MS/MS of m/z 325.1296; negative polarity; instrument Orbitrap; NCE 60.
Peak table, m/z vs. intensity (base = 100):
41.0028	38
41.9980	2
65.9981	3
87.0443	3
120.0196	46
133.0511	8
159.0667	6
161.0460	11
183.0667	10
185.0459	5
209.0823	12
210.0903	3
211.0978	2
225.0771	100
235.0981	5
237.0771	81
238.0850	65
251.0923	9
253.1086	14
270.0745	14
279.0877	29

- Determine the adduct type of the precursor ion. [M-H]-
- Characteristic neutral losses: C2H6O (ethanol) to 279.0877, C4H8O2 (C4H8O2) to 237.0771
- Formula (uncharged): C17H18N4O3
- Deduced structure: CCOC(=O)CCc1c(C)nc2nc(-c3ccccc3)[nH]n2c1=O
